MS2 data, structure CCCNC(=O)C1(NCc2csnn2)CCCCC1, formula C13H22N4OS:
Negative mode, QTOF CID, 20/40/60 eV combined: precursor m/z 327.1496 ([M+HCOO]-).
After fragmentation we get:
150.0935	7
152.1075	100
253.1378	66
Collision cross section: 176.4
